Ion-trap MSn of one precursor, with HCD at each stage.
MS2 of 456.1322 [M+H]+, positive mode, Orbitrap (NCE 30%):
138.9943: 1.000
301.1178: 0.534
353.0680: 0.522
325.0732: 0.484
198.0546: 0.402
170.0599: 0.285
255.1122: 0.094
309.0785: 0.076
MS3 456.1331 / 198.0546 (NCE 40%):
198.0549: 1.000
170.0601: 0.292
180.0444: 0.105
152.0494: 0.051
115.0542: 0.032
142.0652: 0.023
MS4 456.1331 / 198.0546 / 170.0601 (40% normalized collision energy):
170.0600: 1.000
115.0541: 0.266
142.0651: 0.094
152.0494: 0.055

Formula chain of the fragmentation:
C23H23ClN3O5+, minus C11H15ClN2O3 gives C12H8NO2+, minus CO gives C11H8NO+
Question: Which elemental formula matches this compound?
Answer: C23H22ClN3O5
Question: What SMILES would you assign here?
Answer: CCC(NC(=O)C(Cc1cc(=O)[nH]c2ccccc12)NC(=O)c1ccc(Cl)cc1)C(=O)O
